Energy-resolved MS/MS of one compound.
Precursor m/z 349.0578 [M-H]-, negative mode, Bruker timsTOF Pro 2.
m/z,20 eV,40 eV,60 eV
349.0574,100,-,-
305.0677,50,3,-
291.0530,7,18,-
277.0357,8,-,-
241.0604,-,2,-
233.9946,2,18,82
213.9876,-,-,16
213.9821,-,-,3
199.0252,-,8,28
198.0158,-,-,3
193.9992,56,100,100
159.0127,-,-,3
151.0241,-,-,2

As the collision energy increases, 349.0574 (C14H13ClF3N2O3-) gives way to 193.9992 (C7H4ClF3N-) as the dominant ion.
Give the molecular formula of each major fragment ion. 305.0677 C13H13ClF3N2O-, 291.0530 C14H12ClN2O3-, 233.9946 C9H4ClF3NO-, 213.9876 C9H3ClF2NO-, 193.9992 C7H4ClF3N-. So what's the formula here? C14H14ClF3N2O3. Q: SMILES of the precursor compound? O1CCC(N(C)CC(=O)Nc2ccc(Cl)c(C(F)(F)F)c2)C1=O.
